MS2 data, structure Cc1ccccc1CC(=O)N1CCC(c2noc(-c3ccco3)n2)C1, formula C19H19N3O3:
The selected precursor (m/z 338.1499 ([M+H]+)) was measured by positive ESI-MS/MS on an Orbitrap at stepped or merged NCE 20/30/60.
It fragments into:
• m/z 68.0493, Int. 2
• m/z 69.0333, Int. 4
• m/z 79.0540, Int. 2
• m/z 95.0126, Int. 14
• m/z 95.0601, Int. 16
• m/z 105.0696, Int. 56
• m/z 110.0347, Int. 22
• m/z 160.0505, Int. 21
• m/z 178.0610, Int. 13
• m/z 206.0923, Int. 100
• m/z 338.1491, Int. 45
